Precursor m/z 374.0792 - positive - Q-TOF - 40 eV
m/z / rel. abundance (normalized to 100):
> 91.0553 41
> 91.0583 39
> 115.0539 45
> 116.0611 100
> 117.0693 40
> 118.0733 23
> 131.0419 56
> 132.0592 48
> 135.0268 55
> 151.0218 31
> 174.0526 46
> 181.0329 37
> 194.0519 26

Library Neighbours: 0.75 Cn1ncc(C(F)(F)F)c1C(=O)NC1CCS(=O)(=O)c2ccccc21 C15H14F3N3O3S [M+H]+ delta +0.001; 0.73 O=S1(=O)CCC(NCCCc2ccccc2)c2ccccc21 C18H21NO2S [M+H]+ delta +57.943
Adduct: [M+H]+
Candidate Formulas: C15H14F3N3O3S (+3.0 ppm), C13H11F4N7S (-3.6 ppm), C13H22F2NO3PS2 (-7.4 ppm); 145 CHNOPSFCl formulas within 10 ppm
Formula: C15H14F3N3O3S
Precursor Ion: C15H15F3N3O3S+
Fragments: 194.0519 C9H6F2N3+, 135.0268 C8H7S+, 131.0419 C5H5F2N2+, 117.0693 C9H9+, 115.0539 C9H7+
Rdbe: 9
Groups: amide, sulfone, benzene ring, pyrazole, trifluoromethyl
Smiles: Cn1nc(C(F)(F)F)cc1C(=O)NC1CCS(=O)(=O)c2ccccc21
